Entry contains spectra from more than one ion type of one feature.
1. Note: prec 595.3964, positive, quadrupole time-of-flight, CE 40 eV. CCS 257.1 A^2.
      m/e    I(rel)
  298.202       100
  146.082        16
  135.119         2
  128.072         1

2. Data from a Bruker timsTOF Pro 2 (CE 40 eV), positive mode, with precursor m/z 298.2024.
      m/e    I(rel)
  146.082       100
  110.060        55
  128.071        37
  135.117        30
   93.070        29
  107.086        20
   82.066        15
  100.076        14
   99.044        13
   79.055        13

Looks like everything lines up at 297.1946 from 595.3964 as [2M+H]+; 297.1951 from 298.2024 as [M+H]+ neutral.
{"formula": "C16H27NO4", "fragments": "from the [2M+H]+ precursor, 298.202 C16H28NO4+, 146.082 C6H12NO3+", "smiles": "O=C(CCCC1CCCCC1)N1CCC(O)(C(=O)O)CC1", "name": "1-(4-cyclohexylbutanoyl)-4-hydroxypiperidine-4-carboxylic acid"}
